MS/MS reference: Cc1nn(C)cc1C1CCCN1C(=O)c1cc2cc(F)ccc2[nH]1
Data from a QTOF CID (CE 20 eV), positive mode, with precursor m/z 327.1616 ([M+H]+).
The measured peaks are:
strong (>30%): 162.035 [C9H5FNO+] 231.093 [C13H12FN2O+] 327.162 [C18H20FN4O+]
medium (5-30%): 70.065 [C4H8N+] 149.107 [C9H13N2+] 166.134 [C9H16N3+]
weak (<5%): 192.114 [C10H14N3O+]
